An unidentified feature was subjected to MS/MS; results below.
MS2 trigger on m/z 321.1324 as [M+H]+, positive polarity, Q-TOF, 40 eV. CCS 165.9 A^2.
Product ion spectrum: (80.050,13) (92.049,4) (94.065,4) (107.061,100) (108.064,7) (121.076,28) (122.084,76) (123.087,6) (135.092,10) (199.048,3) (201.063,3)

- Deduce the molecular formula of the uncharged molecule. C16H15F3N4
- Translate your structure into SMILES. CN(Cc1ccncc1)Cc1nc2cc(C(F)(F)F)ccc2[nH]1
